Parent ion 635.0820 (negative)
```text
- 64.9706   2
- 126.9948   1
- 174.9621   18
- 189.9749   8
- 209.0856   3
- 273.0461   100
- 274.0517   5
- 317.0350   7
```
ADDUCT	[2M-H]-
FORMULA	C12H15ClN2O4S
RDBE	6
NAME	2-[4-(4-chlorobenzenesulfonyl)piperazin-1-yl]acetic acid
SMILES	O=C(O)CN1CCN(S(=O)(=O)c2ccc(Cl)cc2)CC1
INSTRUMENT	Bruker timsTOF Pro 2
COLLISION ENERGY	60 eV
CCS	226.1
